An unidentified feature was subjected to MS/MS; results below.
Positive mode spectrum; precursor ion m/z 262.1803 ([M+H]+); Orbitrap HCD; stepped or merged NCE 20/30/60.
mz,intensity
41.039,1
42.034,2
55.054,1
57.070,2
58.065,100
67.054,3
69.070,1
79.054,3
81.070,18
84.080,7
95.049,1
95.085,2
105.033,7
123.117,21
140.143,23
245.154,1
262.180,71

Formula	C16H23NO2
Smiles	CC1(C)CC(OC(=O)c2ccccc2)CC(C)(C)N1
